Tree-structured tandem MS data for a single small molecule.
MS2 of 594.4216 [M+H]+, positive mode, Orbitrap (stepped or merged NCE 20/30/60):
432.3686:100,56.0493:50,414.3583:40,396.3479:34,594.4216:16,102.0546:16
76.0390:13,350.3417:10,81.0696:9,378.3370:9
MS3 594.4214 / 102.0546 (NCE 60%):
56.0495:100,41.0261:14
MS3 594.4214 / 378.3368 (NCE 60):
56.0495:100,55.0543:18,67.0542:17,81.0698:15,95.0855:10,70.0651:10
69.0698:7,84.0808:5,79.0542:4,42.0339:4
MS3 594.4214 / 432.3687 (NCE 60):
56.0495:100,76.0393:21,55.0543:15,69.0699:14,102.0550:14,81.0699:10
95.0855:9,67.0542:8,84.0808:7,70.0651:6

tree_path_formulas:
C30H60NO10+, minus C26H52O8 gives C4H8NO2+
C30H60NO10+, minus C6H16O8 gives C24H44NO2+
C30H60NO10+, minus C6H10O5 gives C24H50NO5+
Q: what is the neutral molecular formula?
C30H59NO10
Class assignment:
Fatty acyl glycosides
Proposed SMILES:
CC(O)C(CCCCCCCCCCCCCCCCC(O)C(C)NCC(=O)O)OC1OC(CO)C(O)C(O)C1O
